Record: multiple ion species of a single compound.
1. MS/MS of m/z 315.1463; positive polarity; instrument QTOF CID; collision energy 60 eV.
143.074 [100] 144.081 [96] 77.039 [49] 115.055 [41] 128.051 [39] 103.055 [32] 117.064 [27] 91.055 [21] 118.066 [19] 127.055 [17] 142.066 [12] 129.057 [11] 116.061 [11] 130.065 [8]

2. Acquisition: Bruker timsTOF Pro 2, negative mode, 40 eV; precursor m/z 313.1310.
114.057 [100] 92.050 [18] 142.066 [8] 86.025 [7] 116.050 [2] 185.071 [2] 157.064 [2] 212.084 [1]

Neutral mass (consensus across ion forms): 314.1390 from 315.1463 as [M+H]+, 314.1383 from 313.1310 as [M-H]-
FORMULA: C16H18N4O3
FRAGMENTS: from the [M-H]- precursor, 114.057 C5H8NO2-, 92.050 C6H6N-, 86.025 C3H4NO2-
SMILES: c1cccc(-n2nnc(CC(=O)N(CC(=O)O)C3CC3)c2C)c1
